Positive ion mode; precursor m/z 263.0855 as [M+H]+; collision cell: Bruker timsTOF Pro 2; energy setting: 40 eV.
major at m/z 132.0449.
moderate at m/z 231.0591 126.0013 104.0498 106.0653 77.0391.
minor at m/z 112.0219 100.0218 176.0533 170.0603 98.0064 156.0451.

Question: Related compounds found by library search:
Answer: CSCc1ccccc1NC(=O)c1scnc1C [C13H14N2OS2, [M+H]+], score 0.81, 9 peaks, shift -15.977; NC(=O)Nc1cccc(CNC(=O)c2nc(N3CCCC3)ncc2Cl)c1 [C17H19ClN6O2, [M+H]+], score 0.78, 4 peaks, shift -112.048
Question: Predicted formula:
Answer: C13H14N2O2S
Question: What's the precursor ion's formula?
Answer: C13H15N2O2S+
Question: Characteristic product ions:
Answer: 77.0391 = phenyl
Question: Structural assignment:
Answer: COCc1ccccc1NC(=O)c1scnc1C
